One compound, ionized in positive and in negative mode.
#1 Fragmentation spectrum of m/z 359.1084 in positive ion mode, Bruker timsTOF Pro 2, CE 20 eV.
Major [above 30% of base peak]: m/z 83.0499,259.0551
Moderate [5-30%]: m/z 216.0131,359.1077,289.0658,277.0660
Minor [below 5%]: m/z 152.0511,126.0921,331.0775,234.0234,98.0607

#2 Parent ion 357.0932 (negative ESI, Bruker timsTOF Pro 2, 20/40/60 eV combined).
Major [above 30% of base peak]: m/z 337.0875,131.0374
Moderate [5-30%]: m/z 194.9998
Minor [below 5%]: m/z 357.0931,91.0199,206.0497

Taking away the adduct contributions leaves 358.1011 from 359.1084 as [M+H]+; 358.1005 from 357.0932 as [M-H]-.
{"formula": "C15H19FN2O5S", "fragments": "from the [M-H]- precursor, 337.0875 C15H17N2O5S-, 131.0374 C8H5NO-", "smiles": "CC(=O)Nc1cc(S(=O)(=O)N2CCOCC23CCOC3)ccc1F"}
